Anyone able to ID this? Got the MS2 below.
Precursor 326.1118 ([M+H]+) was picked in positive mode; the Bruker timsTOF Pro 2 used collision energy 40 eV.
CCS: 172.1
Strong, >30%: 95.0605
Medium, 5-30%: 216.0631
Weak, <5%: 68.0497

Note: [M+H]+ assumed; M = 326.1118 - 1.0073 = 325.1045 Da.
formula_candidates=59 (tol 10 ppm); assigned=C15H14F3N3O2; error=+2.2 ppm; rdbe=9
Major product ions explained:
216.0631 C10H9F3NO+, loss of C5H6N2O
95.0605 C5H7N2+, loss of C10H8F3NO2
Fragment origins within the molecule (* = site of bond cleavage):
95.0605 *Cn1ccc(C)n1
With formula C15H14F3N3O2, the structure that explains the spectrum is c1cc(C)nn1CC(=O)N1CCOc2c1cccc2C(F)(F)F.
Other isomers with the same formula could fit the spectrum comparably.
